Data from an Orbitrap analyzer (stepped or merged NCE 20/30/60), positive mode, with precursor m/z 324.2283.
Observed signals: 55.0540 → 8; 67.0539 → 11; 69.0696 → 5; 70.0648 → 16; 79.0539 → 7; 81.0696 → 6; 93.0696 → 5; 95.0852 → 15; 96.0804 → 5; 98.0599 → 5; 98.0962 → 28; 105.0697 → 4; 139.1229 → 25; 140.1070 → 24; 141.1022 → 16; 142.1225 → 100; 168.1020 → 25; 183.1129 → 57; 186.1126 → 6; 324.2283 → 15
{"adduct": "[M+H]+", "candidate_formulas": "C17H29N3O3 (+0.4 ppm), C10H29N9OS (-1.7 ppm), C12H30ClN7O (+3.1 ppm), C14H30FN3O4 (-3.1 ppm), C15H34NO4P (-4.7 ppm); 7 CHNOPSFCl formulas within 5 ppm", "formula": "C17H29N3O3", "smiles": "CC(=O)N1CCC(NC(=O)N2CCC(C3CCOC3)C2)C(C)C1"}
